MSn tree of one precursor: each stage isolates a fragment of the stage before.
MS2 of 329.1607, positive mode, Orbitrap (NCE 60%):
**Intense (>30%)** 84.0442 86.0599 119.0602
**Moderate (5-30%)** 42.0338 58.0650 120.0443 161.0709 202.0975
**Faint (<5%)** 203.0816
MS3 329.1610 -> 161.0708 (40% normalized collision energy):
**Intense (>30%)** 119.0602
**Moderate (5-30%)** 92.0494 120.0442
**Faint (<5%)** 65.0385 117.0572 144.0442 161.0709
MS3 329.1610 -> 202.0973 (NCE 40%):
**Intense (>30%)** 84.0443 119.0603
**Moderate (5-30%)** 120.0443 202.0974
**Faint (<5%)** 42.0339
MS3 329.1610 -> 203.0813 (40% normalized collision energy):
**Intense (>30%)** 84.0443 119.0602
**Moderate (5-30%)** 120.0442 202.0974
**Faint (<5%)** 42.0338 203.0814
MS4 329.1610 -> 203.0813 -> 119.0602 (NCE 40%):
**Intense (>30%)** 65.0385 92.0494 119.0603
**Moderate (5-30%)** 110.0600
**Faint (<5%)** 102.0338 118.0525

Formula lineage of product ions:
C17H21N4O3+ -(C8H12N2O2)-> C9H9N2O+
C17H21N4O3+ -(C6H9NO2)-> C11H12N3O+
C17H21N4O3+ -(C6H10N2O)-> C11H11N2O2+
ADDUCT: [M+H]+
FORMULA: C17H20N4O3
SMILES: N1CCOCC1CC(=O)Nc1ccc(-c2nc(=O)cc(C)[nH]2)cc1
